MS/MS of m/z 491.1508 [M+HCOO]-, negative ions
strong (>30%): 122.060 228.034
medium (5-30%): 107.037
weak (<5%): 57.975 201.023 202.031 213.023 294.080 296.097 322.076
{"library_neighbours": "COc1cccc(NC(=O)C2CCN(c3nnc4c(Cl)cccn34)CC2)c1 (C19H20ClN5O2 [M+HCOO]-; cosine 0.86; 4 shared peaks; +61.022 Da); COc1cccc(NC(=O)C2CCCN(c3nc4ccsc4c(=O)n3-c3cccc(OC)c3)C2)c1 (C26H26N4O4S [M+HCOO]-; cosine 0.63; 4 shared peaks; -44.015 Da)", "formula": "C23H22N6O2S", "rdbe": "16", "name": "N-(3-METHOXYPHENYL)-1-[5-(PYRIMIDIN-5-YL)-[1,3]THIAZOLO[5,4-B]PYRIDIN-2-YL]PIPERIDINE-4-CARBOXAMIDE", "smiles": "COc1cccc(NC(=O)C2CCN(c3nc4ccc(-c5cncnc5)nc4s3)CC2)c1", "instrument": "Orbitrap ID-X", "collision_energy": "NCE 60"}
